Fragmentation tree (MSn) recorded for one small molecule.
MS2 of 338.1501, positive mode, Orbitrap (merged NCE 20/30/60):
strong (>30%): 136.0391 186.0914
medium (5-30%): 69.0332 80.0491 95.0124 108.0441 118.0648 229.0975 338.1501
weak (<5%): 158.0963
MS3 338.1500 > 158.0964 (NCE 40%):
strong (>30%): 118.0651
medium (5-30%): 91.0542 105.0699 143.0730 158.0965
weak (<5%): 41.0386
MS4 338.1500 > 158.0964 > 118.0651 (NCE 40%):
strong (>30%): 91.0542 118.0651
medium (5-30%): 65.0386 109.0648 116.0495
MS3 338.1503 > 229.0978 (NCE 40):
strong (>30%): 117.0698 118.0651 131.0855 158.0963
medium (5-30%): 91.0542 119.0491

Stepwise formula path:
C19H20N3O3+ -(C8H8N2O3)-> C11H12N+ -(C3H4)-> C8H8N+
C19H20N3O3+ -(C6H7NO)-> C13H13N2O2+
Question: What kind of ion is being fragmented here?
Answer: [M+H]+
Question: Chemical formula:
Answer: C19H19N3O3
Question: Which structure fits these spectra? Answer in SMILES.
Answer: Cc1ccc(-c2nc(CCNC(=O)c3ccc(=O)n(C)c3)co2)cc1
